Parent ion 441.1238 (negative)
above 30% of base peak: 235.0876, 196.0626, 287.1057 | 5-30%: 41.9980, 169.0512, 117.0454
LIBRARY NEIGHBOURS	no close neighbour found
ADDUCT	[M+Cl]-
FORMULA	C24H18N6O
PRECURSOR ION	C24H18ClN6O-
FRAGMENTS	287.1057 C16H11N6-; 196.0626 C10H6N5-; 41.9980 CNO-
SMILES	c1(C(=O)Nc2ccc(-c3ccc4nnc(-c5ccccn5)n4n3)cc2)ccccc1C
INSTRUMENT	Orbitrap ID-X
COLLISION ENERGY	NCE 60%
